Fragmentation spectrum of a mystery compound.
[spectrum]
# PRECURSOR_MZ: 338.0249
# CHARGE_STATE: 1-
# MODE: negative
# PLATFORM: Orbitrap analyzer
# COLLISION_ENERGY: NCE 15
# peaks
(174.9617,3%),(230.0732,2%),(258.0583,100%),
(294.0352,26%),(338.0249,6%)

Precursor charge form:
[M-H]-
Formula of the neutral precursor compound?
C15H14ClNO4S
Molecular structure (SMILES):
Cc1ccc(NS(=O)(=O)c2ccc(Cl)c(C(=O)O)c2)cc1C
